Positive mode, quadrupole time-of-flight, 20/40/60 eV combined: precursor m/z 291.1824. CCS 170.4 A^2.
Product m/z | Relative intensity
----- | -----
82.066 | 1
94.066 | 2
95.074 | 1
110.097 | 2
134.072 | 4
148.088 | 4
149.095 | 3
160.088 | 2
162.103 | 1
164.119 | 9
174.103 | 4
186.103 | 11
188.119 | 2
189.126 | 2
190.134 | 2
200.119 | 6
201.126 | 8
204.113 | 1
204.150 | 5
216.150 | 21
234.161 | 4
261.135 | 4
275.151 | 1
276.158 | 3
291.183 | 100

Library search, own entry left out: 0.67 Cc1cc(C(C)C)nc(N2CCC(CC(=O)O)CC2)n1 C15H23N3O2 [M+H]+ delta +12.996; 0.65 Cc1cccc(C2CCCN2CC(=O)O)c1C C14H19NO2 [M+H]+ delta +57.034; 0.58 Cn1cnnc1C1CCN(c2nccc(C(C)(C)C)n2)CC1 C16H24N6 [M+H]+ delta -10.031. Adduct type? [M+H]+. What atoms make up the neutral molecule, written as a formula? C15H22N4O2. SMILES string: C12CN(c3nccc(C(C)(C)C)n3)CCC1OCC(=O)N2.
